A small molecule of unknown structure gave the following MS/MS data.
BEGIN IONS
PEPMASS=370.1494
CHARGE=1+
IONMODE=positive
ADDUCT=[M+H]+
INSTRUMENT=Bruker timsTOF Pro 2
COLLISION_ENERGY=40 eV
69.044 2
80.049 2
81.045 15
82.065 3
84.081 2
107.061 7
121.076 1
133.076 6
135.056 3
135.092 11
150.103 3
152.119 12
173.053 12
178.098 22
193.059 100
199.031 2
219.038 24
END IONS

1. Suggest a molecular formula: C16H18F3N5O2
2. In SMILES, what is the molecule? N1(C(=O)Nc2cccn(CC(F)(F)F)c2=O)CCCCC1c1cn[nH]c1
